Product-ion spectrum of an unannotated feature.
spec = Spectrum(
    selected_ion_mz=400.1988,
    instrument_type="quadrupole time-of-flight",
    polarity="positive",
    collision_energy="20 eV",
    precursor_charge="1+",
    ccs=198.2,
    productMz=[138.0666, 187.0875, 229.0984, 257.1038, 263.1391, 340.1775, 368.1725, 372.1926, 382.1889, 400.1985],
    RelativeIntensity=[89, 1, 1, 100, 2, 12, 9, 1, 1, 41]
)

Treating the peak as [M+H]+ leaves a neutral of 400.1988 - 1.0073 = 399.1915 Da.
For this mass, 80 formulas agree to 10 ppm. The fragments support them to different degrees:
C18H30N3O5P -2.0 ppm, 100%
C20H25N5O4 +2.2 ppm, 100%
C18H22FN9O -4.0 ppm, 100%
C20H25F4N3O -4.6 ppm, 100%
Coverage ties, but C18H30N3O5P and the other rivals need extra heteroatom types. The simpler C20H25N5O4 is right (+2.2 ppm; RDBE 11).
Top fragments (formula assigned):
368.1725 C19H22N5O3+, loss of methanol (CH4O)
340.1775 C18H22N5O2+, loss of C2H4O2
257.1038 C13H13N4O2+, loss of C7H13NO2
138.0666 C6H8N3O+, loss of C14H18N2O3
Substructure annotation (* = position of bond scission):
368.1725 *C(=O)C1CCCCN1C(=O)c1cccc(NC(=O)CCc2cn(C)nn2)c1
340.1775 *C1CCCCN1C(=O)c1cccc(NC(=O)CCc2cn(C)nn2)c1
257.1038 *C(=O)c1cccc(NC(=O)CCc2cn(C)nn2)c1
138.0666 *C(=O)CCc1cn(C)nn1
Identified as COC(=O)C1CCCCN1C(=O)c1cccc(NC(=O)CCc2cn(C)nn2)c1 (molecular formula C20H25N5O4).
